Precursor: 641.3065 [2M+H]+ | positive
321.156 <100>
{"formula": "C15H20N4O4", "instrument": "Bruker timsTOF Pro 2", "collision_energy": "20 eV", "ccs": "246.2"}
